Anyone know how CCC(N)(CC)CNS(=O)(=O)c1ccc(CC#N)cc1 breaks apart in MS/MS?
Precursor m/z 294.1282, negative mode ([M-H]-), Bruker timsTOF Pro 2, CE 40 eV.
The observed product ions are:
Ion at 91.981, int. 37
Ion at 115.043, int. 256
Ion at 116.050, int. 639
Ion at 131.037, int. 376
Ion at 180.013, int. 999
Ion at 294.126, int. 73
